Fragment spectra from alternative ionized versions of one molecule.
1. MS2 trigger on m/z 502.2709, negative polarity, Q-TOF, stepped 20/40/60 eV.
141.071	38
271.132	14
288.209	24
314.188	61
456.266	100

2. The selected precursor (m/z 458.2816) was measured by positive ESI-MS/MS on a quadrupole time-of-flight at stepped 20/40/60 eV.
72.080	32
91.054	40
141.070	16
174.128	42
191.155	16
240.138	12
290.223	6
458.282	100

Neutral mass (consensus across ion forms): 457.2727 from 502.2709 as [M+HCOO]-; 457.2743 from 458.2816 as [M+H]+
Q: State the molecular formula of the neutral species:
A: C29H35N3O2
Q: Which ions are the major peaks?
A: from the [M+H]+ precursor, 191.155 C12H19N2+, 174.128 C12H16N+, 141.070 C11H9+, 91.054 C7H7+, 72.080 C4H10N+
Q: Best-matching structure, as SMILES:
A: c1ccc(CN2CCC(NC(=O)C(NC(=O)Cc3cccc4ccccc34)C(C)C)CC2)cc1
